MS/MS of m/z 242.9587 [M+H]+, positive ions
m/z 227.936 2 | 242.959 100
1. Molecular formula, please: C8H7BrN2S
2. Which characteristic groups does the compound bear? thioether, benzene ring, imidazole, aryl bromide
3. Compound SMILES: CSc1nc2ccc(Br)cc2[nH]1
4. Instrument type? Orbitrap ID-X
5. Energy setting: NCE 15
